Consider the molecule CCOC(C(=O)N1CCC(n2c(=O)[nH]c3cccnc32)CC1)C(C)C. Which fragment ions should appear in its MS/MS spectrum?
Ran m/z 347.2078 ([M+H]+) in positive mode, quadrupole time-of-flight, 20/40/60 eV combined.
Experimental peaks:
- [347.2082]=100 = C18H27N4O3+
- [219.1245]=81 = C11H15N4O+
- [101.0965]=62 = C6H13O+
- [73.0653]=60 = C4H9O+
- [273.1714]=57 = C15H21N4O+
- [245.1036]=41 = C12H13N4O2+
- [136.0509]=38 = C6H6N3O+
Collision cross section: 183.9
